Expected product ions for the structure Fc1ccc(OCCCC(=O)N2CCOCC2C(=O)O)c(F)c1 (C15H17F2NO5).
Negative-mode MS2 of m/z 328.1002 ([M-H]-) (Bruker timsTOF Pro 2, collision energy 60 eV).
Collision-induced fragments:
# large
129.015
# medium
89.003; 109.009
# small
130.051
Collision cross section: 172.9
